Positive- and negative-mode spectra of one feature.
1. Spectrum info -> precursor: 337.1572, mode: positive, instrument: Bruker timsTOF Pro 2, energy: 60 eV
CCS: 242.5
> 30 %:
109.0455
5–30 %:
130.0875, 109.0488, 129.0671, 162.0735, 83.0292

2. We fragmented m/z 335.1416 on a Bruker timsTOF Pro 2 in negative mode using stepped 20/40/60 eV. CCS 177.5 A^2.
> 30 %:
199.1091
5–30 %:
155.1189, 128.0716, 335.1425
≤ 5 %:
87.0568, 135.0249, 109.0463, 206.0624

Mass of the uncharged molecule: 336.1499 from 337.1572 as [M+H]+; 336.1489 from 335.1416 as [M-H]-.
{"formula": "C17H21FN2O4", "fragments": "from the [M-H]- precursor, 199.1091 C9H15N2O3-, 155.1189 C8H15N2O-, 135.0249 C8H4FO-, 128.0716 C6H10NO2-, 87.0568 C3H7N2O-", "smiles": "CN(CC(=O)N1CCCC(C(=O)O)C1)C(=O)Cc1cccc(F)c1"}
